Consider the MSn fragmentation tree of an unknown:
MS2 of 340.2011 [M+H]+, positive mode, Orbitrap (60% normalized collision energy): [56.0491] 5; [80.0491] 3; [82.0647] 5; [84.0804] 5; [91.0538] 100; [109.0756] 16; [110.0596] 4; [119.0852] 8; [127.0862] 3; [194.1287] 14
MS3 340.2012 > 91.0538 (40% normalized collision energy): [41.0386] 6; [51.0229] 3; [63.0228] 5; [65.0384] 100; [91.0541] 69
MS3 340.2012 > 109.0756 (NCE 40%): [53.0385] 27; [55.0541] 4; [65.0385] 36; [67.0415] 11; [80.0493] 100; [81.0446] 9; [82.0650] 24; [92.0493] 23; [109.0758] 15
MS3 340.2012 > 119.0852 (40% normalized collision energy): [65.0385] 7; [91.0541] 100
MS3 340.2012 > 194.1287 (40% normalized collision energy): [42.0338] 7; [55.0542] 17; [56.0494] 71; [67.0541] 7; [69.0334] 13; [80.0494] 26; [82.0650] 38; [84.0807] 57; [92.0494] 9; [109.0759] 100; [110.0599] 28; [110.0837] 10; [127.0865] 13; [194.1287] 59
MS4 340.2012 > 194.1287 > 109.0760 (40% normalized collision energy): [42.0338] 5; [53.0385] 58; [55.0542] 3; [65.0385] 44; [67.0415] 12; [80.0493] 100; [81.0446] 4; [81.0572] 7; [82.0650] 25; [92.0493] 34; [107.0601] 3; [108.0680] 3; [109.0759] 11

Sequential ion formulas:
C20H26N3O2+ -(C13H19N3O2)-> C7H7+
C20H26N3O2+ -(C14H17NO2)-> C6H9N2+
C20H26N3O2+ -(C11H15N3O2)-> C9H11+
C20H26N3O2+ -(C10H10O)-> C10H16N3O+ -(C4H7NO)-> C6H9N2+
Which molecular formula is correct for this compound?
C20H25N3O2
2D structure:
CCC(C(=O)N1CCC(c2nnc(C3CC3)o2)CC1)c1ccccc1
